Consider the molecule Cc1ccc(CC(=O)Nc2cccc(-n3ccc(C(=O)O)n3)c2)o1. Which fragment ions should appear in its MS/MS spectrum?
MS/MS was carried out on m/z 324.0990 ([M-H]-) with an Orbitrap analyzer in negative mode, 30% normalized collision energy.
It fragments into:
# Strong (>30%)
184.0520 [C10H6N3O-] / 158.0727 [C9H8N3-] / 280.1097 [C16H14N3O2-]
# Medium (5-30%)
121.0299 [C7H5O2-]
# Weak (<5%)
133.0412 / 95.0505 [C6H7O-] / 93.0348 [C6H5O-] / 50.0036 [C3N-]
